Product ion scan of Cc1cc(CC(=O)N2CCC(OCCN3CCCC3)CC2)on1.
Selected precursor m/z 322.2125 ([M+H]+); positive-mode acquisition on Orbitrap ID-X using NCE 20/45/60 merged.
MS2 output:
55.054:8[C4H7+] 56.049:22[C3H6N+] 67.054:3[C5H7+] 69.070:3[C5H9+] 82.028:4[C4H4NO+] 84.080:36[C5H10N+] 96.044:2[C5H6NO+] 98.096:65[C6H12N+] 108.080:3[C7H10N+] 110.060:2[C6H8NO+] 116.107:13[C6H14NO+] 124.039:5[C6H6NO2+] 184.087:3 199.180:8[C11H23N2O+] 322.212:100[C17H28N3O3+]
